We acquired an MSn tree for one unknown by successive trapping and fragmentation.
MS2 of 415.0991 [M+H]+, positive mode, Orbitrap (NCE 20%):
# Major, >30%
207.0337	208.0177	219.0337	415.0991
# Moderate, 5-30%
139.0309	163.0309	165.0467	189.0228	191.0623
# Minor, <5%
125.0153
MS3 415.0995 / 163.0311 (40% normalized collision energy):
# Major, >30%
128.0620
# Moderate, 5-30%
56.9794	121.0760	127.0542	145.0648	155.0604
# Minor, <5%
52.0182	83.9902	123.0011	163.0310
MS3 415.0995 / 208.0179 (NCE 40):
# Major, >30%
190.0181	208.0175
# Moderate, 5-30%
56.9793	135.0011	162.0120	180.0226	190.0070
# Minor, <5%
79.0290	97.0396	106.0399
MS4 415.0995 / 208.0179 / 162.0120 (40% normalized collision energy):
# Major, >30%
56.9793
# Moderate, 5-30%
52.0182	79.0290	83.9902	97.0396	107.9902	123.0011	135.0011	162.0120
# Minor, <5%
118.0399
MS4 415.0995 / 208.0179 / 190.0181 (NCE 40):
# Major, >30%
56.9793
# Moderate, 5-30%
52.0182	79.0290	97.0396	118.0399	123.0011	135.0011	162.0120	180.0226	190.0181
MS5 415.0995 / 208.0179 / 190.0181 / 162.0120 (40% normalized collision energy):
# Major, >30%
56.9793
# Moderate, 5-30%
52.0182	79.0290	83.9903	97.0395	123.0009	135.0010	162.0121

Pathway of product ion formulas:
C20H20ClN4O2S+, minus C10H12N4O2S gives C10H8Cl+
Molecular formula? C20H19ClN4O2S. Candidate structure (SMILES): O=C(NCC1(c2cccc(Cl)c2)CCOCC1)c1csc(-c2cnccn2)n1.
